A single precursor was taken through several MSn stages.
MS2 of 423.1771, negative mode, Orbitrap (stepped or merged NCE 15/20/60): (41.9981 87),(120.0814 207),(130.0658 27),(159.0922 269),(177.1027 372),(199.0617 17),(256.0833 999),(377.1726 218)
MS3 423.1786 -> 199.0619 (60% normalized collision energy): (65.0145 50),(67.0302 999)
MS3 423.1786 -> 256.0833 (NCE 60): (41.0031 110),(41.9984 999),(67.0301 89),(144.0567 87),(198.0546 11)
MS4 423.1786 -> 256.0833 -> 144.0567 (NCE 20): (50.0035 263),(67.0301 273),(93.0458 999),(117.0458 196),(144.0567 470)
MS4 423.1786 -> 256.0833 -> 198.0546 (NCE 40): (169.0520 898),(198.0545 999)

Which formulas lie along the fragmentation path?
C21H23N6O4- -(C11H16N2O3)-> C10H7N4O-
C21H23N6O4- -(C9H13NO2)-> C12H10N5O2- -(C4H4N2O2)-> C8H6N3-
C21H23N6O4- -(C9H13NO2)-> C12H10N5O2- -(C2H4NO)-> C10H6N4O-
adduct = [M+HCOO]-
formula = C20H22N6O2
smiles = Cc1cccc(C)c1NC(=O)CNC(=O)NCc1ccnc(-n2ccnc2)c1
